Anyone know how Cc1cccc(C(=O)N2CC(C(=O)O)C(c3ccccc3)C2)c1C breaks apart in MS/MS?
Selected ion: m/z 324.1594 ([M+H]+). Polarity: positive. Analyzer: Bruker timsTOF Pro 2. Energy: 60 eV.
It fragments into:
[77.039] 26 "C6H5+"
[79.055] 24 "C6H7+"
[103.055] 23 "C8H7+"
[105.070] 100 "C8H9+"
[127.055] 3 "C10H7+"
[128.062] 7 "C10H8+"
[129.070] 6 "C10H9+"
[133.065] 19 "C9H9O+"
CCS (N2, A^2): 175.6
